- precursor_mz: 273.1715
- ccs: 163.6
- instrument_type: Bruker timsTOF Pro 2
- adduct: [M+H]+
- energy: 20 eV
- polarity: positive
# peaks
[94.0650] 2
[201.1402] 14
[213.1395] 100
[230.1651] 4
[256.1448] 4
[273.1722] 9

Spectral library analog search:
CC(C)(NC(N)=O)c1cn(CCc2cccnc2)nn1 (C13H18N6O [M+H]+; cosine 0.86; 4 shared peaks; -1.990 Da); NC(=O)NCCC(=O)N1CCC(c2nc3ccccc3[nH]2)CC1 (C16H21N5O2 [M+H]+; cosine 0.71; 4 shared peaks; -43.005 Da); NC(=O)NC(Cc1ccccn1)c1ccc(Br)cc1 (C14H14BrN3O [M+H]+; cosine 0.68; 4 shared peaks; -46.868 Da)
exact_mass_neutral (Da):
272.1637
Which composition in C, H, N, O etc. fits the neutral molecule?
C15H20N4O
Structure, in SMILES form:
N#CC1CCCC(Nc2ccc(CNC(N)=O)cc2)C1
What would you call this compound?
({4-[(3-cyanocyclohexyl)amino]phenyl}methyl)urea
